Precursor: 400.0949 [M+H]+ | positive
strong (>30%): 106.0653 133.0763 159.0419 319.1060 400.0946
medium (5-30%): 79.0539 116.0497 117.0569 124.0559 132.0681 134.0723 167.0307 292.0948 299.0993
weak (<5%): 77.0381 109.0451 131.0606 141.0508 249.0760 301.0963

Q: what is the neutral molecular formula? C17H16F3N3O3S
Can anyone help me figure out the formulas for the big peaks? 319.1060 C17H14F3N2O+, 133.0763 C8H9N2+, 106.0653 C7H8N+
Elucidated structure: NS(=O)(=O)N1CCc2ccc(NC(=O)Cc3cccc(C(F)(F)F)c3)cc21
Name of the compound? N-(1-sulfamoyl-2,3-dihydro-1H-indol-6-yl)-2-[3-(trifluoromethyl)phenyl]acetamide
Which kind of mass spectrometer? Bruker timsTOF Pro 2
Which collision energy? 20/40/60 eV combined
CCS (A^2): 192.6
